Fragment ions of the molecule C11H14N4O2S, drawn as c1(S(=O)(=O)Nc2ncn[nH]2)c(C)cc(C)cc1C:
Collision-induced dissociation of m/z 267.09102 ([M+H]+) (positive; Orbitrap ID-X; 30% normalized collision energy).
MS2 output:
**S (30-100%)** 119.08559 [C9H11+]; 137.09616
**M (5-30%)** 120.09339 [C9H12+]; 121.10123 [C9H13+]; 146.99724 [C2H3N4O2S+]; 147.09178; 200.10591; 267.09134 [C11H15N4O2S+]
**W (0-5%)** 84.04304 [C2H4N4+]; 91.05428; 97.05088; 174.10277; 201.11360; 203.12941
